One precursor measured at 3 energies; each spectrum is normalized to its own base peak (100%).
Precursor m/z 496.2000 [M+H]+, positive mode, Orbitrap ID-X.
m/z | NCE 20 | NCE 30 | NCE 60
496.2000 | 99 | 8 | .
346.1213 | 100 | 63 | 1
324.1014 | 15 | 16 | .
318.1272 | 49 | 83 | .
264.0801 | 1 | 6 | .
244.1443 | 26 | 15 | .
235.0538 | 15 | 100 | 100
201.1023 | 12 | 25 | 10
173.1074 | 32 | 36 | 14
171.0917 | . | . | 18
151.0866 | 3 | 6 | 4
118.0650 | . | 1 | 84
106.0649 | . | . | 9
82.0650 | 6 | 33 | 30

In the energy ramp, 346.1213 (C17H20N3O3S+) starts as the base peak and 235.0538 (C11H11N2O2S+) ends as it.
Which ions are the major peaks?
346.1213 C17H20N3O3S+, 324.1014 C14H18N3O4S+, 318.1272 C16H20N3O2S+, 244.1443 C14H18N3O+, 235.0538 C11H11N2O2S+, 201.1023 C12H13N2O+, 173.1074 C11H13N2+, 171.0917 C11H11N2+
Which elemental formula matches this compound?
C25H29N5O4S
Please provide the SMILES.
CC(=O)Nc1ccc(NC(=O)C2CCN(S(=O)(=O)c3c(C)nn(-c4ccccc4)c3C)CC2)cc1
Library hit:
1-[(3,5-DIMETHYL-1-PHENYL-1H-PYRAZOL-4-YL)SULFONYL]-N-(4-ACETAMIDOPHENYL)PIPERIDINE-4-CARBOXAMIDE
